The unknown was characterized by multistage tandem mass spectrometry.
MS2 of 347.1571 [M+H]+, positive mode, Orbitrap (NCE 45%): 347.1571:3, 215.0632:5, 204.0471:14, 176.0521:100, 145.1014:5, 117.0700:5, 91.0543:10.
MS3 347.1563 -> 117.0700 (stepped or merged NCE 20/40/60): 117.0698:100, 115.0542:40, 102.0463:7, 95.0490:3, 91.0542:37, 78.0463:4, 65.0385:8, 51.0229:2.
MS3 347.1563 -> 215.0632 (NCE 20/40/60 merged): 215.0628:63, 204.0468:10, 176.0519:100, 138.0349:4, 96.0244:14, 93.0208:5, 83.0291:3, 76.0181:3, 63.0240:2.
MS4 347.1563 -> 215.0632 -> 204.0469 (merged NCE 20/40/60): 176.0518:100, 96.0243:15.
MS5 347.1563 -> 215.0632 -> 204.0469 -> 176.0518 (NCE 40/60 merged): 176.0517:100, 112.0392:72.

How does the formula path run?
C19H21F2N2O2+ -(C10H12F2N2O2)-> C9H9+
C19H21F2N2O2+ -(C10H12)-> C9H9F2N2O2+
1. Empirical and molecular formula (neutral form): C19H20F2N2O2
2. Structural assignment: O=C(c1cc(OCC(F)F)ccn1)N1CCC(Cc2ccccc2)C1
